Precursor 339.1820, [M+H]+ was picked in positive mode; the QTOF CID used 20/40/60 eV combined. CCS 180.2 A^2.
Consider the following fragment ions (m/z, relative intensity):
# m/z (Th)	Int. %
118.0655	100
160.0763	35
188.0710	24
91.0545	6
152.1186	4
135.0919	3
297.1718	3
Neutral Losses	C2H2O (ketene) to 297.1718
Formula	C19H22N4O2
Smiles	CC(=O)N1c2ccccc2CC1C(=O)N1CCCC1c1cnn(C)c1
